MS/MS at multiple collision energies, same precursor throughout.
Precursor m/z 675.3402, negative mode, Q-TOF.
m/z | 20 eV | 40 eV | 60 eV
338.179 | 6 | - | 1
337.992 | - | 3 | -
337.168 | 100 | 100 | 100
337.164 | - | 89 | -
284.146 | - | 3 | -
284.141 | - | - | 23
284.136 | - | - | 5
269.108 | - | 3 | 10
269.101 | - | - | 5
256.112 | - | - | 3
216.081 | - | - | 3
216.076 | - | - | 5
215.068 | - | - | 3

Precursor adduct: [2M-H]-. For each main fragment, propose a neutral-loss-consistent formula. 337.168 C19H21N4O2-, 284.141 C16H18N3O2-. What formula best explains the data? C19H22N4O2. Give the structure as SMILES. N#CCCN(C(=O)c1ccc2c(c1)[nH]c(=O)n2C1CCCC1)C1CC1.
